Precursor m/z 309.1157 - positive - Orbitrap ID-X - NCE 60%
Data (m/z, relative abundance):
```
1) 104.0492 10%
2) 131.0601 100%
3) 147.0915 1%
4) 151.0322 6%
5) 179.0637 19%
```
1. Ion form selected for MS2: [M+H]+
2. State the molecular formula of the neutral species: C17H16N4S
3. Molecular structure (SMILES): CCn1c(SCc2nc3ccccc3[nH]2)nc2ccccc21
